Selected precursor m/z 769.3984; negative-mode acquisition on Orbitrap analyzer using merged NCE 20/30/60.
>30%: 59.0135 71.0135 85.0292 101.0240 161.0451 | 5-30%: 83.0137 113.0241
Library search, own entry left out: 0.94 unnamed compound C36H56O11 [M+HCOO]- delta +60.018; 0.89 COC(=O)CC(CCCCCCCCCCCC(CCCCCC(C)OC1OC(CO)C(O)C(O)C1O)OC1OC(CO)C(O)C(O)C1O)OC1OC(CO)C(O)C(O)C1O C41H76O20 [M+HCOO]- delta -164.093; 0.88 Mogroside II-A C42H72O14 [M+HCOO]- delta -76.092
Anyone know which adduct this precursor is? [M+HCOO]-
Formula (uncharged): C38H60O13
Fragment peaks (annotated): 161.0451 C6H9O5-, 113.0241 C5H5O3-, 101.0240 C4H5O3-, 85.0292 C4H5O2-, 83.0137 C4H3O2-, 71.0135 C3H3O2-, 59.0135 C2H3O2-
Are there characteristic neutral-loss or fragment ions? 113.0241 = hexuronic-acid or hexose ring fragment; 59.0135 = acetate or sugar cross-ring ion
What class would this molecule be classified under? Steroids and steroid derivatives / Steroidal glycosides
Structural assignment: CC(=O)OC(C)(C)CCC(=O)C(C)(O)C1C(O)CC2(C)C3CC=C4C(CC(O)C(OC5OC(CO)C(O)C(O)C5O)C4(C)C)C3(C)C(=O)CC12C
